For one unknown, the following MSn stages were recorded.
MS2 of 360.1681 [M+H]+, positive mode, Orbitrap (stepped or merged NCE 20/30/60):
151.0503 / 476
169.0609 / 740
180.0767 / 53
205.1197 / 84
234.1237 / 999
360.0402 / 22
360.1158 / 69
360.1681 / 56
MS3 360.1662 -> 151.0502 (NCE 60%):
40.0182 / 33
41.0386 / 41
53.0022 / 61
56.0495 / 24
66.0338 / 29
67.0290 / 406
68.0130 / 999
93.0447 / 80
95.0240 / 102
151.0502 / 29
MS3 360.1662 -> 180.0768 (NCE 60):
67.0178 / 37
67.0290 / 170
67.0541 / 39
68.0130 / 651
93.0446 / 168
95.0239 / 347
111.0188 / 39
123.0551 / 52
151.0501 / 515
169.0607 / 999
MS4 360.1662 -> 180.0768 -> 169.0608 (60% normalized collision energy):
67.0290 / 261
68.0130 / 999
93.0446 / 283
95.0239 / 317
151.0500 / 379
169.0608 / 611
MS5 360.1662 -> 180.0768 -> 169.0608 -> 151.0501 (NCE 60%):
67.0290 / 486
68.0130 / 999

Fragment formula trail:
C17H22N5O4+ -(C10H15N3O2)-> C7H7N2O2+
C17H22N5O4+ -(C9H12N2O2)-> C8H10N3O2+
{"formula": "C17H21N5O4", "smiles": "n1cc(OC)nc(OC2CCCN(C(=O)c3cc4n(n3)CCCO4)C2)c1"}
